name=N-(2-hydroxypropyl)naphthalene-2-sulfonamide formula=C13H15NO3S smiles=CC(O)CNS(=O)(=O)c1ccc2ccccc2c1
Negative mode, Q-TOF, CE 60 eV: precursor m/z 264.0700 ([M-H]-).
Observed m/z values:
* m/z 63.9633: 8 <O2S->
* m/z 77.9653: 13 <NO2S->
* m/z 78.9732: 9 <HNO2S->
* m/z 79.9828: 15 <H2NO2S->
* m/z 115.0550: 38
* m/z 127.0551: 13 <C10H7->
* m/z 142.0664: 100
* m/z 143.0498: 33
* m/z 206.0285: 2 <C10H8NO2S->
Ion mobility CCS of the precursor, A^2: 161.2
